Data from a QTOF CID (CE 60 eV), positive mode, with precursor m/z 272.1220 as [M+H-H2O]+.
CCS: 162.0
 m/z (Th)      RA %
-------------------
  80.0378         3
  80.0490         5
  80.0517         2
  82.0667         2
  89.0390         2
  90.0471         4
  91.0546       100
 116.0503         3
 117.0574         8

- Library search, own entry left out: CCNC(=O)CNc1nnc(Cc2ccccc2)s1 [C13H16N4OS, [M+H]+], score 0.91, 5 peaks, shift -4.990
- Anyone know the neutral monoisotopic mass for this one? 289.1249
- Give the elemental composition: C15H19N3OS
- Are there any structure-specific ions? 91.0546 = benzyl/tropylium
- Suggested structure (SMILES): CN(CC(O)C1CC1)c1nnc(Cc2ccccc2)s1
